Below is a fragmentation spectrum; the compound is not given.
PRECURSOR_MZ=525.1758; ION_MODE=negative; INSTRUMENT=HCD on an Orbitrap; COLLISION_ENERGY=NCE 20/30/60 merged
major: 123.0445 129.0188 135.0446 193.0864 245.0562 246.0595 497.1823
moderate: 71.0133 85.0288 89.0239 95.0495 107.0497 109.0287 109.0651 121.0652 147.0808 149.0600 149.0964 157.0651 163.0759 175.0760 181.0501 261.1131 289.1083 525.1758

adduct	[M-H]-
neutral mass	526.1839
precursor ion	C28H29O10-
fragments	497.1823 C27H29O9-, 261.1131 C15H17O4-, 149.0964 C10H13O-, 147.0808 C10H11O-, 135.0446 C8H7O2-, 123.0445 C7H7O2-, 121.0652 C8H9O-, 107.0497 C7H7O-
neutral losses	CO (carbon monoxide) to 497.1823
formula	C28H30O10
rdbe	14
class	Lipids and lipid-like molecules / Steroids and steroid derivatives
np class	Terpenoids / Steroids
groups	lactone, ketone, alcohol, epoxide
smiles	CC12CC3OC(=O)C1COC14OC5(C2C1=O)C(O)(CCC1C4CC2OC24CC=CC(=O)C14C)C(=O)OC35C
name	Physalin F
